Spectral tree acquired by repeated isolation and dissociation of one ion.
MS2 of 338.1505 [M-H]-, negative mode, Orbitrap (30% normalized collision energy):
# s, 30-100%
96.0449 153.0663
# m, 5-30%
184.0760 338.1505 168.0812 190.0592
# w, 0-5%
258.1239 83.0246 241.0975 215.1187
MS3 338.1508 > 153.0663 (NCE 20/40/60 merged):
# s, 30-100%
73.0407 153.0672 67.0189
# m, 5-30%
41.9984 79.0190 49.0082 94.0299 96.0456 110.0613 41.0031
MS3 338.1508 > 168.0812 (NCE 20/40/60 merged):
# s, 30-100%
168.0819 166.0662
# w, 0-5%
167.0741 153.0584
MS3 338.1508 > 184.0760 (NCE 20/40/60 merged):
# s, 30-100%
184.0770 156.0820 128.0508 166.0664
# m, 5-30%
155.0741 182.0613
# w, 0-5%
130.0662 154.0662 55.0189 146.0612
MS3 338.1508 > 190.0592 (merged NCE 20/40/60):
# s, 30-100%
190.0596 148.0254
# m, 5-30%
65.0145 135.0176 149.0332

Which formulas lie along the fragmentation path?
C19H20N3O3- -(C12H11NO)-> C7H9N2O2-
C19H20N3O3- -(C7H10N2O3)-> C12H10N-
C19H20N3O3- -(C7H10N2O2)-> C12H10NO-
{"formula": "C19H21N3O3", "smiles": "O=C(CCCc1c[nH]c2ccccc12)NCC(=O)NCc1ccco1"}
